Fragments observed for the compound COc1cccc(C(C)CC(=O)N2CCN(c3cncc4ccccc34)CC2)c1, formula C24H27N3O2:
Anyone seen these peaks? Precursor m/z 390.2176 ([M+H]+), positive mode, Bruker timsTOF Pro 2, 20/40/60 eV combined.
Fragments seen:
105.0700 143 C8H9+
135.0808 586 C9H11O+
157.0764 115 C10H9N2+
171.0922 229 C11H11N2+
214.1342 669 C13H16N3+
390.2186 999 C24H28N3O2+
Collision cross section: 188.9
